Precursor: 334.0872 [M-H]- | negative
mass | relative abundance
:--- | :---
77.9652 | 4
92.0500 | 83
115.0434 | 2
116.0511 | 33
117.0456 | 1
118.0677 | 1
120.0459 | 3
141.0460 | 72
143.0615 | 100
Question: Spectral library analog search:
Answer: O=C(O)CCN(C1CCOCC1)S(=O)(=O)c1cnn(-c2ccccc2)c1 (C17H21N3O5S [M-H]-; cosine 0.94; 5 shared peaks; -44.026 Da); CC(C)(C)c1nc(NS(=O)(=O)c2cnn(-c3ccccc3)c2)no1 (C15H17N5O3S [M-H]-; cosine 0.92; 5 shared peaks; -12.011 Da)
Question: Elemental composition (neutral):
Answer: C15H17N3O4S
Question: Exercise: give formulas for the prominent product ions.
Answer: 143.0615 C9H7N2-, 141.0460 C9H5N2-, 92.0500 C6H6N-, 77.9652 NO2S-
Question: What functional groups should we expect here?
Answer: carboxylic acid, sulfonamide, benzene ring, pyrrolidine, pyrazole
Question: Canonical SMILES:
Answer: CC1(C(=O)O)CCN(S(=O)(=O)c2cnn(-c3ccccc3)c2)C1
Question: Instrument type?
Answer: Bruker timsTOF Pro 2
Question: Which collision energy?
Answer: 60 eV
Question: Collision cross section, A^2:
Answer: 172.2
